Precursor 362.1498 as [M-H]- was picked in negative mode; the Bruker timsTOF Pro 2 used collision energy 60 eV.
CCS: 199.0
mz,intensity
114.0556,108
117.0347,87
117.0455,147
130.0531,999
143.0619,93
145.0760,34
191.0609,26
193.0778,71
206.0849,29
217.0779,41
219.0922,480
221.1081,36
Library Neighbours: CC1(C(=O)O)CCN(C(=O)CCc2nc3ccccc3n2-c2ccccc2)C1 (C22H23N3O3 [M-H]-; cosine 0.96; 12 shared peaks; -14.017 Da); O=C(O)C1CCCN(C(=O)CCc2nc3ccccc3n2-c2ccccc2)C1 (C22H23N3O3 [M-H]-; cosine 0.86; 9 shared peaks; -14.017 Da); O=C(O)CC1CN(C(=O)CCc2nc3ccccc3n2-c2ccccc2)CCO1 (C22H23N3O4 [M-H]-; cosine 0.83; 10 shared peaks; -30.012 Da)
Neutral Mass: 363.1583
Formula: C21H21N3O3
Precursor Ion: C21H20N3O3-
Fragments: 221.1081 C15H13N2-; 219.0922 C15H11N2-; 193.0778 C13H9N2-; 145.0760 C9H9N2-; 143.0619 C9H7N2-; 117.0455 C7H5N2-; 114.0556 C5H8NO2-
Smiles: c1ccc(-n2c(CCC(=O)N3CCC(C(=O)O)C3)nc3ccccc32)cc1
Name: 1-[3-(1-phenyl-1H-1,3-benzodiazol-2-yl)propanoyl]pyrrolidine-3-carboxylic acid
